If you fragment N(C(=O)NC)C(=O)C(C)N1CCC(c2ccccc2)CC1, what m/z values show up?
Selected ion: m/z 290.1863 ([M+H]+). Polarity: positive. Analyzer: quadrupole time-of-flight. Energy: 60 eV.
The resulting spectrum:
(77.039 105)
(84.081 456)
(91.055 1000)
(103.055 970)
(105.070 86)
(115.055 180)
(116.063 204)
(117.070 237)
(128.063 74)
(129.071 177)
(131.086 466)
(188.144 280)
